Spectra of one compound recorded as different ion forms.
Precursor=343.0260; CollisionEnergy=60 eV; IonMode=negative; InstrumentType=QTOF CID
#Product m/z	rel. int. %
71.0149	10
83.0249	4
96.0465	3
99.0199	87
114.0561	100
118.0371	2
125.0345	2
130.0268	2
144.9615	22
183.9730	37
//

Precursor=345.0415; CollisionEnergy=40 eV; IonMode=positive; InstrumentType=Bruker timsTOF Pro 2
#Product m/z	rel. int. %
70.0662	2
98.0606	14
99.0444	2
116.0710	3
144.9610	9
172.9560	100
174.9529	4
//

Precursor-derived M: 344.0333 from 343.0260 as [M-H]-, 344.0342 from 345.0415 as [M+H]+.
FORMULA: C14H14Cl2N2O4
FRAGMENTS: from the [M+H]+ precursor, 172.9560 C7H3Cl2O+, 144.9610 C6H3Cl2+, 98.0606 C5H8NO+
SMILES: O=C(CNC(=O)c1ccc(Cl)c(Cl)c1)NC1CC(C(=O)O)C1
NAME: (1s,3s)-3-{2-[(3,4-dichlorophenyl)formamido]acetamido}cyclobutane-1-carboxylic acid
